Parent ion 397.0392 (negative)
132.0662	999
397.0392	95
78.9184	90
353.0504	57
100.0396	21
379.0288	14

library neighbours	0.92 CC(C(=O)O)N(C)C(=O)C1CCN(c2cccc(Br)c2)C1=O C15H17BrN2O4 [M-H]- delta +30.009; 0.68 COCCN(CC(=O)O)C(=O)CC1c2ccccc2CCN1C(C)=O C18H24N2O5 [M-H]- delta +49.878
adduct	[M-H]-
formula	C16H19BrN2O5
fragments	353.0504 C15H18BrN2O3-, 132.0662 C5H10NO3-, 78.9184 Br-
smiles	COCCN(CC(=O)O)C(=O)C1CCN(c2ccccc2Br)C1=O
instrument	Bruker timsTOF Pro 2
collision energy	20/40/60 eV combined
ccs	187.8
